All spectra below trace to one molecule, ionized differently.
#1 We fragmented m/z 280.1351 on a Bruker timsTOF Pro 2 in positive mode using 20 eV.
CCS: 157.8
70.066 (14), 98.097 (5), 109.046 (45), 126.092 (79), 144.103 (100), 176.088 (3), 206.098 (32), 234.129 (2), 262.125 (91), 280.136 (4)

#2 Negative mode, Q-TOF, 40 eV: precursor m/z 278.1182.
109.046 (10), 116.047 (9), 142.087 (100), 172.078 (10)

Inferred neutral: 279.1278 from 280.1351 as [M+H]+; 279.1255 from 278.1182 as [M-H]-
Formula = C15H18FNO3
Fragments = from the [M-H]- precursor, 142.087 C7H12NO2-, 109.046 C7H6F-
Name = 3-[N-cyclopropyl-2-(2-fluorophenyl)acetamido]-2-methylpropanoic acid
Smiles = CC(CN(C(=O)Cc1ccccc1F)C1CC1)C(=O)O
